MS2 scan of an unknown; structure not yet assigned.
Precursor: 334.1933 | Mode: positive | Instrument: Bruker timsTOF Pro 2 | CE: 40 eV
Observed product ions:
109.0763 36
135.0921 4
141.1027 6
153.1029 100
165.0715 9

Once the [M+H]+ adduct is accounted for, M = 334.1933 - 1.0073 = 333.1860 Da.
Of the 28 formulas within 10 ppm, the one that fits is C18H24FN3O2 (+2.3 ppm, RDBE 8).
Working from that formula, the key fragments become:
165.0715 C10H10FO+, loss of C8H15N3O
141.1027 C7H13N2O+, loss of C11H12FNO
135.0921 C8H11N2+, loss of C10H14FNO2
109.0763 C6H9N2+, loss of C12H16FNO2
Annotated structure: 2-(4-{[(7-fluoro-2,3,4,5-tetrahydro-1-benzoxepin-5-yl)amino]methyl}-3,5-dimethyl-1H-pyrazol-1-yl)ethan-1-ol (C18H24FN3O2), Cc1nn(CCO)c(C)c1CNC1CCCOc2ccc(F)cc21
